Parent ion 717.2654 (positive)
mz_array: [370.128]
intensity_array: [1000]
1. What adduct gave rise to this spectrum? [2M+Na]+
2. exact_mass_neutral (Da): 347.1382
3. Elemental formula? C19H17N5O2
4. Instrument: Bruker timsTOF Pro 2
5. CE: 20 eV
6. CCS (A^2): 254.8
